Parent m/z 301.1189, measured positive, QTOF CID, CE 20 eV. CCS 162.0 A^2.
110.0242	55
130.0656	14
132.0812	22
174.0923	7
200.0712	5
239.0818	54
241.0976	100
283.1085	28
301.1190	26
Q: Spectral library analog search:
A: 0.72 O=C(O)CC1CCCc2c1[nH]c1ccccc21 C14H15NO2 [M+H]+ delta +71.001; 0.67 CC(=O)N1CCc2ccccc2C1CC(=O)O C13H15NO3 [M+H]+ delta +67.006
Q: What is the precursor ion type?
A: [M+H]+
Q: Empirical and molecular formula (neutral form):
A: C16H16N2O4
Q: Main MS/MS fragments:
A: 283.1085 C16H15N2O3+, 241.0976 C14H13N2O2+, 239.0818 C14H11N2O2+, 132.0812 C9H10N+, 110.0242 C5H4NO2+
Q: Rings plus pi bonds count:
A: 10
Q: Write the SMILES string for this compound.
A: Cc1ocnc1C(=O)N1CCC(CC(=O)O)c2ccccc21
